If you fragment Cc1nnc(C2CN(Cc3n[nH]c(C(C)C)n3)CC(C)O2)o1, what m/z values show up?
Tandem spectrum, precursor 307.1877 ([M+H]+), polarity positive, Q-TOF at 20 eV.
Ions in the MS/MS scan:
<data>
  <peak mz="181.1454" intensity="10" annotation="C9H17N4+"/>
  <peak mz="184.1089" intensity="2" annotation="C8H14N3O2+"/>
  <peak mz="196.1086" intensity="40" annotation="C9H14N3O2+"/>
  <peak mz="223.1559" intensity="69" annotation="C11H19N4O+"/>
  <peak mz="251.1510" intensity="2"/>
  <peak mz="307.1882" intensity="100" annotation="C14H23N6O2+"/>
</data>
CCS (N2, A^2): 169.6
